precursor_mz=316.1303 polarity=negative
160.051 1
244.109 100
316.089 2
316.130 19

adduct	[M-H]-
candidate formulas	C16H19N3O4 (+0.1 ppm), C12H23F3NO3P (+2.6 ppm), C9H16FN9O3 (+4.9 ppm); 20 CHNOPSFCl formulas within 5 ppm
formula	C16H19N3O4
precursor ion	C16H18N3O4-
smiles	O=C(O)CCN(CC1CCCO1)C(=O)c1ccc2[nH]ncc2c1
instrument	Orbitrap ID-X
collision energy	NCE 20
